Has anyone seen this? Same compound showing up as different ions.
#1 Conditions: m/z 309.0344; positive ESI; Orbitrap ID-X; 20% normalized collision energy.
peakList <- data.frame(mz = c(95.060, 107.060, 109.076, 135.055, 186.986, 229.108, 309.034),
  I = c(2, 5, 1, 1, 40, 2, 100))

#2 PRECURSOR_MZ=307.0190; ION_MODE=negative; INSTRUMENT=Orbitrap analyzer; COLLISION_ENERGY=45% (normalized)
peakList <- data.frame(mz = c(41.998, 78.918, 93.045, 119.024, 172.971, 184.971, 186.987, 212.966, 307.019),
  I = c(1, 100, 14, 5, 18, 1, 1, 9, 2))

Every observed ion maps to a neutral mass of 308.0271 from 309.0344 as [M+H]+, 308.0263 from 307.0190 as [M-H]-.
FORMULA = C12H13BrN4O
FRAGMENTS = from the [M+H]+ precursor, 186.986 C6H8BrN2+; 107.060 C6H7N2+
SMILES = Cc1nn(CC(=O)Nc2cccnc2)c(C)c1Br
